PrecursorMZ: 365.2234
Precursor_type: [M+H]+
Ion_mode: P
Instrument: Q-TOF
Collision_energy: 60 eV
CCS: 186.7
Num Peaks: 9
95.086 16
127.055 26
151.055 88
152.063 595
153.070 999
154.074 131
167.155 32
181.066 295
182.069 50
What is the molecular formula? C23H28N2O2. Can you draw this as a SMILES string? CNC(=O)CC1(CNC(=O)c2ccccc2-c2ccccc2)CCCCC1.
